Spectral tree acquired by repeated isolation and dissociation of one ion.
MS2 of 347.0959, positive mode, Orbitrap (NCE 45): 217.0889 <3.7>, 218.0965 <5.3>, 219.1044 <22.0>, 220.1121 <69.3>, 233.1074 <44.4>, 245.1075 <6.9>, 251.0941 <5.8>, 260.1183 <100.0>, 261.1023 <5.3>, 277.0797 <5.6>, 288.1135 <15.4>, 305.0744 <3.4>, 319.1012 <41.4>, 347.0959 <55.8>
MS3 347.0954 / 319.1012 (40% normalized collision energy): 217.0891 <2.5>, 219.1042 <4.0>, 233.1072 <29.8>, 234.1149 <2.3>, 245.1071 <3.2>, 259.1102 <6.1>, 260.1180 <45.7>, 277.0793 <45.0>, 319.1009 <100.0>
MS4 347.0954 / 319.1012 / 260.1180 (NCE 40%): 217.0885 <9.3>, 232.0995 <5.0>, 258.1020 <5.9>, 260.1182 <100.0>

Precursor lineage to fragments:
C19H15N4OS+, minus CO gives C18H15N4S+, minus CHNS gives C17H14N3+
ADDUCT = [M+H]+
FORMULA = C19H14N4OS
SMILES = Cc1ccccc1-c1cc(C(=O)Nc2nncs2)c2ccccc2n1
